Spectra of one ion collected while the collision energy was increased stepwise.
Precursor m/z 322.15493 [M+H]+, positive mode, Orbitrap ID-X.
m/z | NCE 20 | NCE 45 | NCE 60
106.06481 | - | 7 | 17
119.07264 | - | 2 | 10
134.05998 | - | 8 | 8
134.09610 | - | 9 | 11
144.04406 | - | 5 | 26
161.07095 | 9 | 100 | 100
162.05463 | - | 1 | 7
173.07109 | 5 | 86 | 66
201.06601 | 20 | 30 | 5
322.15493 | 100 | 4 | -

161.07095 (C9H9N2O+) becomes the base peak at high energy, while 322.15493 (C19H20N3O2+) holds that role at low energy.
Q: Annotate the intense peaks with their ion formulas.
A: 201.06601 C11H9N2O2+, 173.07109 C10H9N2O+, 161.07095 C9H9N2O+, 144.04406 C9H6NO+, 134.09610 C9H12N+, 119.07264 C8H9N+, 106.06481 C7H8N+
Q: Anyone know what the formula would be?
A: C19H19N3O2
Q: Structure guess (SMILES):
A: c1ccc(CC)c(NC(=O)COc2nc(C)nc3ccccc23)c1
